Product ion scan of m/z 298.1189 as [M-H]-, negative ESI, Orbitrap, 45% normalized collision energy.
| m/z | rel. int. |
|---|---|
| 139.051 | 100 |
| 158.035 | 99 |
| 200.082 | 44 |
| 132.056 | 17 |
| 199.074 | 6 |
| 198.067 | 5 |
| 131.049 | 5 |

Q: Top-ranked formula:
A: C16H17N3O3
Q: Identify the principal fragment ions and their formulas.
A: 200.082 C11H10N3O-, 199.074 C11H9N3O-, 198.067 C11H8N3O-, 158.035 C8H4N3O-, 139.051 C6H7N2O2-, 132.056 C7H6N3-, 131.049 C7H5N3-
Q: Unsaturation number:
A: 10
Q: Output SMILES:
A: O=C(Nc1cccc(-c2noc(C3CCCO3)n2)c1)C1CC1
